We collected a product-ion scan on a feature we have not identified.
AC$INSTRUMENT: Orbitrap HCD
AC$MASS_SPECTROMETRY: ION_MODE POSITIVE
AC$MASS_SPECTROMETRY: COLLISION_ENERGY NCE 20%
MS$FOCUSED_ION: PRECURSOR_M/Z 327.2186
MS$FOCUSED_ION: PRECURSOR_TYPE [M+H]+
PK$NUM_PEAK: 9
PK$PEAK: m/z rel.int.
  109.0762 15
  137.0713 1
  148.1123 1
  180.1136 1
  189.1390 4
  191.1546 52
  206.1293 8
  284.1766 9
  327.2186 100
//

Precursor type [M+H]+; M(neutral) = 327.2186 - 1.0073 = 326.2113 Da.
Searched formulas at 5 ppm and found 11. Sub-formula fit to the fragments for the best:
C11H28ClFN8 +1.1 ppm, 81%
C16H27FN4O2 -1.5 ppm, 90%
C19H26N4O +2.0 ppm, 100%
C9H24F2N10O +3.3 ppm, 82%
Fragment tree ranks C19H26N4O first (+2.0 ppm, RDBE 9).
Interpretation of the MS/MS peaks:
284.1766 C17H22N3O+, loss of C2H5N
206.1293 C11H16N3O+, loss of C8H11N
191.1546 C12H19N2+, loss of C7H8N2O
189.1390 C12H17N2+, loss of C7H10N2O
109.0762 C6H9N2+, loss of C13H18N2O
Likely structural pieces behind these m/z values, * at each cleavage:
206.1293 *CCN(CC*)C(=O)Cc1c(C)n[nH]c1C
191.1546 *N1CCN(c2cccc(C)c2C)CC1
189.1390 *N1CCN(c2cccc(C)c2C)CC1
109.0762 *Cc1c(C)n[nH]c1C
Structure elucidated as Cc1cccc(N2CCN(C(=O)Cc3c(C)n[nH]c3C)CC2)c1C; its formula is C19H26N4O.
